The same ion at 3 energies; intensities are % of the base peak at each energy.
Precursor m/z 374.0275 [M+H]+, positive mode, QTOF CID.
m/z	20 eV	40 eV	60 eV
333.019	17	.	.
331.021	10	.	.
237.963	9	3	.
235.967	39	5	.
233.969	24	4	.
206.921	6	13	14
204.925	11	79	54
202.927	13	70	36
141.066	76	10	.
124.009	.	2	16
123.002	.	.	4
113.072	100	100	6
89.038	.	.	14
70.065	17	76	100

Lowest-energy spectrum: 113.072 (C5H9N2O+) on top. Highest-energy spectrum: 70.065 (C4H8N+) on top.
{"fragments": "331.021 C13H17BrClN2O+, 233.969 C8H10BrClN+, 202.927 C7H5BrCl+, 141.066 C6H9N2O2+, 124.009 C7H5Cl+, 113.072 C5H9N2O+, 89.038 C7H5+, 70.065 C4H8N+", "formula": "C14H17BrClN3O2", "smiles": "CN(Cc1cc(Br)ccc1Cl)C(=O)C1CCCN1C(N)=O"}
